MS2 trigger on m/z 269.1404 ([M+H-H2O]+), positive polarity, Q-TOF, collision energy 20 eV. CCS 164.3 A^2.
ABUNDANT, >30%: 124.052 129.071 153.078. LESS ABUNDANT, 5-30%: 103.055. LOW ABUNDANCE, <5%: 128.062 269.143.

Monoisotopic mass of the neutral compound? 286.1430. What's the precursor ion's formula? C15H17N4O+. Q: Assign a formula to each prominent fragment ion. 153.078 C6H9N4O+, 129.071 C10H9+, 128.062 C10H8+, 124.052 C5H6N3O+, 103.055 C8H7+. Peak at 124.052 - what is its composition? C5H6N3O+. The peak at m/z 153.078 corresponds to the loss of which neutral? C9H8. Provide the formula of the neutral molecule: C15H18N4O2. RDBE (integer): 9. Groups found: amide; alcohol; benzene ring. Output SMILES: CCn1nncc1C(=O)NCC1(O)Cc2ccccc2C1. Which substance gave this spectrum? 1-ethyl-N-[(2-hydroxy-2,3-dihydro-1H-inden-2-yl)methyl]-1H-1,2,3-triazole-5-carboxamide.
